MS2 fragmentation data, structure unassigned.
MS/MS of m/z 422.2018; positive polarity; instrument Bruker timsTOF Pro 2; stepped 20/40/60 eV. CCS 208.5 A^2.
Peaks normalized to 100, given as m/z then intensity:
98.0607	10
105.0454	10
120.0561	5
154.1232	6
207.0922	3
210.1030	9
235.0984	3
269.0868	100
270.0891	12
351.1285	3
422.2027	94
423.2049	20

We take [M+H]+, so the intact neutral weighs 422.2018 - 1.0073 = 421.1945 Da.
Accurate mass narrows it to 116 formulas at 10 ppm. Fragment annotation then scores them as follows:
C11H30F2N9O2PS -0.9 ppm, 86%
C20H34ClFNO3P -0.9 ppm, 87%
C13H28N9O5P -1.4 ppm, 84%
C23H27N5OS +2.1 ppm, 89%
C21H29FN3O3P +3.5 ppm, 89%
Candidate C23H27N5OS preferred (+2.1 ppm, RDBE 13); candidates such as C21H29FN3O3P achieve the same coverage only with more heteroatom kinds.
My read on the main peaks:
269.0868 C14H13N4S+, loss of C9H15NO
235.0984 C14H11N4+, loss of C9H17NOS
154.1232 C9H16NO+, loss of C14H12N4S
98.0607 C5H8NO+, loss of C18H20N4S
The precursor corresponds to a C23H27N5OS species with structure C(=O)(C(Sc1nnc(-c2ccncc2)n1-c1ccccc1C)C(C)C)N1CCCC1.
Some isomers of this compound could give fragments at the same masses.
